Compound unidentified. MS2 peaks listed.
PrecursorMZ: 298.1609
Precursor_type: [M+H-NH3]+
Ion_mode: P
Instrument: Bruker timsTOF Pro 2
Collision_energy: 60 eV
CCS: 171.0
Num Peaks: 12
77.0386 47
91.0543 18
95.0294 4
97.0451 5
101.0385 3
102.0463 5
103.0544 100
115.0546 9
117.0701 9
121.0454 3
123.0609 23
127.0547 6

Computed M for [M+H-NH3]+: 298.1609 + 16.0193 = 314.1802
Taking C19H23FN2O from the 23 candidates at 10 ppm (+2.3 ppm error, RDBE 9).
How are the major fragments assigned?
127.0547 C10H7+, loss of C9H14FNO
123.0609 C8H8F+, loss of C11H13NO
117.0701 C9H9+, loss of C10H12FNO
115.0546 C9H7+, loss of C10H14FNO
103.0544 C8H7+, loss of C11H14FNO
91.0543 C7H7+, loss of C12H14FNO; benzyl/tropylium
77.0386 C6H5+, loss of C13H16FNO; phenyl
Answer: C19H23FN2O, CC(c1ccc(F)cc1)N(C)C(=O)CCC(N)c1ccccc1
Exact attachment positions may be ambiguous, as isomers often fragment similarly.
